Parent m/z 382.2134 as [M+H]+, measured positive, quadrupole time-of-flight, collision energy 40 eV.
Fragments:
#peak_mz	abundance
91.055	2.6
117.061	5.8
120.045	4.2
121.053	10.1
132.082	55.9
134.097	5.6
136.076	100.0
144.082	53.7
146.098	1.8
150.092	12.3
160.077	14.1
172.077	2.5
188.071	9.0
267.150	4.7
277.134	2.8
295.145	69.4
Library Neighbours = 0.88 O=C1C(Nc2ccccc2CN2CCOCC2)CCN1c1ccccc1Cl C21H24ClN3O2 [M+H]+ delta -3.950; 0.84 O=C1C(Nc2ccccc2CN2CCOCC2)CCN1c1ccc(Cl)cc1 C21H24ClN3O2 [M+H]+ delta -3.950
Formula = C22H27N3O3
Precursor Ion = C22H28N3O3+
Fragments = 295.145 C18H19N2O2+; 160.077 C10H10NO+; 144.082 C10H10N+; 136.076 C8H10NO+; 132.082 C9H10N+
Smiles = COc1ccccc1N1CCC(Nc2ccccc2CN2CCOCC2)C1=O
